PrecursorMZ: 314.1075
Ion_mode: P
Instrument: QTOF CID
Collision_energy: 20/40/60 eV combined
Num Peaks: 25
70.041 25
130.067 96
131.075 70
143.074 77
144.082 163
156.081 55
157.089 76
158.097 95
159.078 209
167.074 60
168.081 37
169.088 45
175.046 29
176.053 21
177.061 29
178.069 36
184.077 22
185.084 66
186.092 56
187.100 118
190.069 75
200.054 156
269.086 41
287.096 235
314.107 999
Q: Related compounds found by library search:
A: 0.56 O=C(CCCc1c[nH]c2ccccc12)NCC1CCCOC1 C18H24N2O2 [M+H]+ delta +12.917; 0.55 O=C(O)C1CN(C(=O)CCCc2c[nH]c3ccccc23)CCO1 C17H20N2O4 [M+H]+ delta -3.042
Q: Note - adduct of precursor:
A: [M+H]+
Q: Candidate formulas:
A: C15H15N5OS (+1.6 ppm), C11H21ClFN3O2S (-7.9 ppm), C15H12FN5O2 (+8.7 ppm); 45 CHNOPSFCl formulas within 10 ppm
Q: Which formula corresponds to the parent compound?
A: C15H15N5OS
Q: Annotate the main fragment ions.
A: 190.069 C11H12NS+
Q: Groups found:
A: amide; benzene ring; thiazole
Q: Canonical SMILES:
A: O=C(Cn1cncn1)Nc1nc2c3c(ccc2s1)CCCC3
Q: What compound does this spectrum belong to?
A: N-{6H,7H,8H,9H-naphtho[1,2-d][1,3]thiazol-2-yl}-2-(1H-1,2,4-triazol-1-yl)acetamide
